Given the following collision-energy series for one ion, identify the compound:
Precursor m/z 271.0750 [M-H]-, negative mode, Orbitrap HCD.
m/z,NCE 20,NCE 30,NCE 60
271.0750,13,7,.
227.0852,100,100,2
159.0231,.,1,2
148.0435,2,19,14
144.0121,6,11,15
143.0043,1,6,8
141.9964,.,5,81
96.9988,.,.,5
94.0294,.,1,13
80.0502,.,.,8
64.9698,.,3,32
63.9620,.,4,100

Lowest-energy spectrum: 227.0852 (C10H15N2O2S-) on top. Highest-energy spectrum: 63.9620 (O2S-) on top.
Exercise: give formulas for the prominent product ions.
227.0852 C10H15N2O2S-, 148.0435 C5H10NO2S-, 144.0121 C5H6NO2S-, 141.9964 C5H4NO2S-, 94.0294 C5H4NO-, 64.9698 HO2S-, 63.9620 O2S-
From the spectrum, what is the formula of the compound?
C11H16N2O4S
SMILES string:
Cn1cc(S(=O)(=O)N2CCCCC2)cc1C(=O)O
